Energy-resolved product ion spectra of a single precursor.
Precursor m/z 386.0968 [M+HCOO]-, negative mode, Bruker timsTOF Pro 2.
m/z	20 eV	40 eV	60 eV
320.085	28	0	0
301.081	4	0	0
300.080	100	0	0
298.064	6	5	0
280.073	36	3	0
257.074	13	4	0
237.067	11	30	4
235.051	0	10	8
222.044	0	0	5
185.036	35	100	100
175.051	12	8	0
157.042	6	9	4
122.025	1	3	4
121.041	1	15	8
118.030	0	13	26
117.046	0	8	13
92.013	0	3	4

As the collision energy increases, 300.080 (C15H11FN3O3-) gives way to 185.036 (C10H5N2O2-) as the dominant ion.
Fragments	320.085 C15H12F2N3O3-; 300.080 C15H11FN3O3-; 237.067 C14H9N2O2-; 185.036 C10H5N2O2-; 175.051 C9H7N2O2-; 121.041 C6H5N2O-; 118.030 C7H4NO-
Formula	C15H14F3N3O3
Smiles	C(=O)(COc1ccccc1C#N)N1CC(C(N)=O)C(C(F)(F)F)C1
Name	(3S,4S)-1-[2-(2-cyanophenoxy)acetyl]-4-(trifluoromethyl)pyrrolidine-3-carboxamide
